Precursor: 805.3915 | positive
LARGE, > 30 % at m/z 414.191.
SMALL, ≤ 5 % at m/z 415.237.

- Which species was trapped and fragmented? [2M+Na]+
- Give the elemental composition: C22H25N5O2
- Precursor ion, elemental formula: C44H50N10NaO4+
- Annotated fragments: 414.191 C22H25N5NaO2+
- Which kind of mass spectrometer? Bruker timsTOF Pro 2
- Which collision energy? 60 eV
- CCS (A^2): 273.2
